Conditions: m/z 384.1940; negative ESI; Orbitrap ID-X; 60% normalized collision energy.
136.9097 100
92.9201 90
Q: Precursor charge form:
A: [M+Cl]-
Q: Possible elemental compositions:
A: C15H32ClN5O2 (+0.4 ppm), C20H31NO4 (-2.0 ppm), C13H28FN7O3 (+2.4 ppm), C18H30F3NO2 (+5.0 ppm); 8 CHNOPSFCl formulas within 5 ppm
Q: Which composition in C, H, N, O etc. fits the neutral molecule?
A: C20H31NO4
Q: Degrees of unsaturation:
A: 6
